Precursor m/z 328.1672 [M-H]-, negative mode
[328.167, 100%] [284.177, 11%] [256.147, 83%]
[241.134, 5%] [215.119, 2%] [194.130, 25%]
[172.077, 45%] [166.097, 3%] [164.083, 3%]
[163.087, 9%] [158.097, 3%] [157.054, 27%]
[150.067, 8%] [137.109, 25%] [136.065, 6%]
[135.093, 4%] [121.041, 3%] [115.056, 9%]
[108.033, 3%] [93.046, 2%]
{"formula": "C18H23N3O3", "groups": "carboxylic acid, amide, benzene ring, pyrazole", "smiles": "CCn1cc(C(=O)N(C)Cc2ccc(C(=O)O)cc2)c(C(C)C)n1", "instrument": "Bruker timsTOF Pro 2", "collision_energy": "stepped 20/40/60 eV", "ccs": "191.4"}
